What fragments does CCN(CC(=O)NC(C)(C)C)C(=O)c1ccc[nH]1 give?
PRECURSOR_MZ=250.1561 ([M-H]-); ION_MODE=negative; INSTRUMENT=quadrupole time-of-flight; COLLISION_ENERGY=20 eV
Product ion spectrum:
102.056 2
123.057 2 C6H7N2O-
148.029 11 C7H4N2O2-
151.088 46 C8H11N2O-
157.135 22 C8H17N2O-
165.104 29 C9H13N2O-
177.067 10 C9H9N2O2-
222.124 8 C11H16N3O2-
250.156 100 C13H20N3O2-
Ion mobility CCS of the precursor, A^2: 158.2
